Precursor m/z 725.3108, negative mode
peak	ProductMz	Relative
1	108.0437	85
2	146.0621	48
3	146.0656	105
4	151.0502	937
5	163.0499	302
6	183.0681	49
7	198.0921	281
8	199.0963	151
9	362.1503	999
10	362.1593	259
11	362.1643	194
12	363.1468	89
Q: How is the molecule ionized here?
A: [2M-H]-
Q: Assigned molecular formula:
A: C21H21N3O3
Q: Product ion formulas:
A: 362.1503 C21H20N3O3-; 198.0921 C13H12NO-; 163.0499 C8H7N2O2-; 151.0502 C7H7N2O2-; 146.0621 C9H8NO-; 108.0437 C6H6NO-
Q: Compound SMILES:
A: COc1ccc2[nH]cc(C3=CCN(C(=O)c4ccc(C)[nH]c4=O)CC3)c2c1
Q: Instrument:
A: Bruker timsTOF Pro 2
Q: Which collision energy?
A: stepped 20/40/60 eV
Q: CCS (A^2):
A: 260.8
